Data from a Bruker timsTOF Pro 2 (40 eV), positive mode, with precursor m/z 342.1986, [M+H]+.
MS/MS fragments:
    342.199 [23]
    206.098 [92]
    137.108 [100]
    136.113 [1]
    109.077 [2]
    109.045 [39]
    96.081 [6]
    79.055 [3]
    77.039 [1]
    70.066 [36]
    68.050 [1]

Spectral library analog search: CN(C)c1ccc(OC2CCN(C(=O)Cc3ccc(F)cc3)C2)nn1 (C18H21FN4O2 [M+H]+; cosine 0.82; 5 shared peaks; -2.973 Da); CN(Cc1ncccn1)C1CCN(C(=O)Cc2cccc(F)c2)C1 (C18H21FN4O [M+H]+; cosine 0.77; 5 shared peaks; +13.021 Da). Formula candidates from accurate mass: C20H24FN3O (+2.9 ppm), C20H27N3S (-3.6 ppm), C10H22F3N9O (+4.1 ppm); 30 CHNOPSFCl formulas within 10 ppm. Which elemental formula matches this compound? C20H24FN3O. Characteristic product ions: 109.045 = fluorobenzyl; 70.066 = pyrrolinium (proline/pyrrolidine immonium). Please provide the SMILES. Cc1nc2c(n1C1CCN(C(=O)Cc3ccc(F)cc3)C1)CCCC2.
